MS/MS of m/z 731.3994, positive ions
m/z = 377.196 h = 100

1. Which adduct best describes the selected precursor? [2M+Na]+
2. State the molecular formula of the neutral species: C20H26N4O2
3. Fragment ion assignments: 377.196 C20H26N4NaO2+
4. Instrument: Bruker timsTOF Pro 2
5. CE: 20 eV
6. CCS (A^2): 263.6
